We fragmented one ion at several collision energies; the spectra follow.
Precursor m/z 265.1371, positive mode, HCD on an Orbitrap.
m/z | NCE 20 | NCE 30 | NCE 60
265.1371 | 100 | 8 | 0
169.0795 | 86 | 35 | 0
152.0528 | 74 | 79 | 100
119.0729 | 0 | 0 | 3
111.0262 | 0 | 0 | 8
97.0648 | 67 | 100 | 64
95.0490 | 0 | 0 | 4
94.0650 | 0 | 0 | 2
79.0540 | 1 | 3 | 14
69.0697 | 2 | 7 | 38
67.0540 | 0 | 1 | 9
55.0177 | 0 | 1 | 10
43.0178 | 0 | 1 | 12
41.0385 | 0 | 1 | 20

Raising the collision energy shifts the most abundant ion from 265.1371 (C14H21N2OS+) to 152.0528 (C8H10NS+).
{"adduct": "[M+H]+", "fragments": "169.0795 C8H13N2S+; 152.0528 C8H10NS+; 97.0648 C6H9O+; 79.0540 C6H7+; 69.0697 C5H9+; 55.0177 C3H3O+; 43.0178 C2H3O+; 41.0385 C3H5+", "formula": "C14H20N2OS", "smiles": "CC1(C)CC1C(=O)NCc1nc2c(s1)CCCC2"}
